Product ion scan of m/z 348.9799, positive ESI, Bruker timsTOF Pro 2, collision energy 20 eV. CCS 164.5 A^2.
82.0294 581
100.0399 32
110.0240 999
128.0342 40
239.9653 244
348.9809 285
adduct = [M+H]+
formula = C12H8BrF3N2O2
fragments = 110.0240 C5H4NO2+
smiles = O=C(Cc1ccon1)Nc1cc(C(F)(F)F)ccc1Br
name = N-[2-bromo-5-(trifluoromethyl)phenyl]-2-(1,2-oxazol-3-yl)acetamide
